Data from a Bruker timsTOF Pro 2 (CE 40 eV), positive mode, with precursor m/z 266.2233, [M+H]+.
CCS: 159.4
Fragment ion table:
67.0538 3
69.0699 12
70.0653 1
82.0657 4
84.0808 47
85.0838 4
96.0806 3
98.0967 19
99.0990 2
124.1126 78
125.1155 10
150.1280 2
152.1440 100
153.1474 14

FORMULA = C15H27N3O
SMILES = NC(=O)C1CCCN1C1CCN(CC2CCC2)CC1
